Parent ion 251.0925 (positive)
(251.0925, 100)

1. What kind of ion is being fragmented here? [M+H]+
2. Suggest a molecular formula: C14H10N4O
3. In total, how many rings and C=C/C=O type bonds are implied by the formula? 12
4. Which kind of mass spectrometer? Orbitrap ID-X
5. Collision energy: NCE 20%
